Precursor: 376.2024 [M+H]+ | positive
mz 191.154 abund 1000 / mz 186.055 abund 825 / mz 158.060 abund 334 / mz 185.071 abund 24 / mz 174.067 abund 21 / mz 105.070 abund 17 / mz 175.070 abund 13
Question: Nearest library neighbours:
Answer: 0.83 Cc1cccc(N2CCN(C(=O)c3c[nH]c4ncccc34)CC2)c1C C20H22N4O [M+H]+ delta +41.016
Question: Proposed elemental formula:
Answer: C23H25N3O2
Question: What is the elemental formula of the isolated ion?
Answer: C23H26N3O2+
Question: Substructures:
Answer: amide; tertiary amine; benzene ring; pyridine; piperazine
Question: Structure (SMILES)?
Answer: C(CN1CCN(C(=O)Cc2cc3ccccc3[nH]c2=O)CC1)c1ccccc1
Question: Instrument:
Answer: Orbitrap ID-X
Question: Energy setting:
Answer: NCE 30
